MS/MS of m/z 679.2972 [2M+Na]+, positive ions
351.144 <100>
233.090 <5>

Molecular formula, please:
C17H20N4O3
Precursor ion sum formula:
C34H40N8NaO6+
Does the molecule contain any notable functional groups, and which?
amide, benzene ring, pyrrolidine
So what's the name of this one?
1-[4-(3-phenyl-1,2,4-oxadiazol-5-yl)butanoyl]pyrrolidine-3-carboxamide
Which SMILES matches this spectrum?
NC(=O)C1CCN(C(=O)CCCc2nc(-c3ccccc3)no2)C1
Which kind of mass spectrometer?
Bruker timsTOF Pro 2
Which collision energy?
stepped 20/40/60 eV
CCS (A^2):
233.1
